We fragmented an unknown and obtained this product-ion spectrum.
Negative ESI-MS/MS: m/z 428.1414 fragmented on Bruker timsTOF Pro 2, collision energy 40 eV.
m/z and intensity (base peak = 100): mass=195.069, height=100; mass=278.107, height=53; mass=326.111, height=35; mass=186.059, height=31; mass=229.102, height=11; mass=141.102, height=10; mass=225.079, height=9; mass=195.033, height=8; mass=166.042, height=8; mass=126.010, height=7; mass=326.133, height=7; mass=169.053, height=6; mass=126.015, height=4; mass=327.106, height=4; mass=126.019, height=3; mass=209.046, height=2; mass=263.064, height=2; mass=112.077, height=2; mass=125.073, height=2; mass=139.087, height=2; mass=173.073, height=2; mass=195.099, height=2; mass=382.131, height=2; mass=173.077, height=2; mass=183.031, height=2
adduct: [M+HCOO]-
formula: C18H26ClN3O2S
smiles: CCC(=O)NC(CCSC)C(=O)N1CCN(c2cccc(Cl)c2)CC1
